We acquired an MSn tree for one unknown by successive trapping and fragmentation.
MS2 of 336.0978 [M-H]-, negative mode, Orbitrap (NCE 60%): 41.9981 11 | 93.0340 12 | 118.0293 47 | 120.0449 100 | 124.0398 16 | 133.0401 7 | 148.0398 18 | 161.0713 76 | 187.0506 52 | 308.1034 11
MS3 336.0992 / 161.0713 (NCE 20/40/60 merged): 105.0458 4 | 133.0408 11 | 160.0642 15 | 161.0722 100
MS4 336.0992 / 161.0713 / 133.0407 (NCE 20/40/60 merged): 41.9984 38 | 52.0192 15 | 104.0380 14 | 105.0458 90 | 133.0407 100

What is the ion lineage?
C18H14N3O4-, minus C9H5NO3 gives C9H9N2O-, minus C2H4 gives C7H5N2O-
- Which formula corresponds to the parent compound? C18H15N3O4
- What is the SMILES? O=C1CCc2cc(NC(=O)c3ccc4c(c3)OCC(=O)N4)ccc2N1
